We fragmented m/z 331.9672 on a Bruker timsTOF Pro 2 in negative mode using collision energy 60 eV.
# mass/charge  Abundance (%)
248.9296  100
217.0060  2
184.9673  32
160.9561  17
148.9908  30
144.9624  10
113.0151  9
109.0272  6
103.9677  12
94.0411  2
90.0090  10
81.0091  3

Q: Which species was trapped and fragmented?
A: [M-H]-
Q: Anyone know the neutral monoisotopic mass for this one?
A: 332.9742
Q: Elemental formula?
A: C11H9Cl2N3O3S
Q: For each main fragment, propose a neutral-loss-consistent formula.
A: 144.9624 C6H3Cl2-, 90.0090 C4N3-
Q: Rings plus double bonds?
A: 8
Q: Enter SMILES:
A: COc1cnc(NS(=O)(=O)c2cccc(Cl)c2Cl)nc1
